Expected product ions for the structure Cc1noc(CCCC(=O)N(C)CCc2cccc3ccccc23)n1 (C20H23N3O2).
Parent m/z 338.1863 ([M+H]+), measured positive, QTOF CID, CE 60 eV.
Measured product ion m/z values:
77.0397 43
82.0533 26
83.0247 61
115.0551 199
125.0720 49
127.0550 245
128.0627 236
129.0707 231
152.0633 79
153.0710 609
154.0781 352
155.0866 999
